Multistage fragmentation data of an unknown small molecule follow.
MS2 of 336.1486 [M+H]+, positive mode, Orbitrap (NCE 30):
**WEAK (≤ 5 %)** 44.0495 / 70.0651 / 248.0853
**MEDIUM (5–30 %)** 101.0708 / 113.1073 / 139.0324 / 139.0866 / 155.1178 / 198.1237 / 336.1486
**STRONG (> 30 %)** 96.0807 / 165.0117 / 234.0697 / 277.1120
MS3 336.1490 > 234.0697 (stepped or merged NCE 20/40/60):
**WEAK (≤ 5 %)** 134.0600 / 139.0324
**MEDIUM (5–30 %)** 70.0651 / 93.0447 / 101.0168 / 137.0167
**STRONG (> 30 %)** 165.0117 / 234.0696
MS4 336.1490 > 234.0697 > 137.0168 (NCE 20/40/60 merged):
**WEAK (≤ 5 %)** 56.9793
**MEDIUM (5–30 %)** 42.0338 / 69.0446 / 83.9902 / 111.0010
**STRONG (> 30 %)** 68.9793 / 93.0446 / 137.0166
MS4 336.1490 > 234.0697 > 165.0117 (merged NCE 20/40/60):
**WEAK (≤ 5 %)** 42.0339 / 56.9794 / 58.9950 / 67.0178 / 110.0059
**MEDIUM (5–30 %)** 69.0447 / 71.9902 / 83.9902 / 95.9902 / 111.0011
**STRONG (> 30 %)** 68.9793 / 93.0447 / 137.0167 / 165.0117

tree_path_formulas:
C15H22N5O2S+ -(C4H10N2O)-> C11H12N3OS+ -(C5H7NO)-> C6H5N2S+
C15H22N5O2S+ -(C4H10N2O)-> C11H12N3OS+ -(C4H7N)-> C7H5N2OS+
1. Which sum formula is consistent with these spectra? C15H21N5O2S
2. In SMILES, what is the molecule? CNC(=O)CN1CCC(NC(=O)c2sc3nccn3c2C)CC1
